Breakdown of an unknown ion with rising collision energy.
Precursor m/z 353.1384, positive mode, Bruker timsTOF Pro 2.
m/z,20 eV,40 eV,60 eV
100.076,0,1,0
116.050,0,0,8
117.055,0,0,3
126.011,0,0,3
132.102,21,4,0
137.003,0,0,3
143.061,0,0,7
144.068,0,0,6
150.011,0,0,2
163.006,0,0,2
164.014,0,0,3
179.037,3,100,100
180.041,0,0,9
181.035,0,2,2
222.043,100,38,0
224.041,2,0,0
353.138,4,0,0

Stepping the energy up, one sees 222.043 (C10H9ClN3O+) lose its lead to 179.037 (C9H8ClN2+).
{"adduct": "[M+H]+", "fragments": "222.043 C10H9ClN3O+, 179.037 C9H8ClN2+, 132.102 C6H14NO2+", "formula": "C16H21ClN4O3", "smiles": "Cn1c(CNC(=O)N2CCOC(COC)C2)nc2cccc(Cl)c21"}
